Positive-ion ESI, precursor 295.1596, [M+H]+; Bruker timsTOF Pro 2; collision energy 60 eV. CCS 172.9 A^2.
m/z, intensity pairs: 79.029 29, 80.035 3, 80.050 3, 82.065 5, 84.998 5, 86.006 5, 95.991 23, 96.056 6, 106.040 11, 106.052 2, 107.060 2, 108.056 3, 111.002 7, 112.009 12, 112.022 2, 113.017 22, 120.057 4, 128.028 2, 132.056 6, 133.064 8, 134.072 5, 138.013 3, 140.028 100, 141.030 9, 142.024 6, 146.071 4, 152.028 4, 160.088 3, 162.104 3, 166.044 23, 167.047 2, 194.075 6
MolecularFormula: C14H22N4OS
Inferred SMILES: CC(=O)NC1CCN(c2ccc(SC(C)C)nn2)CC1
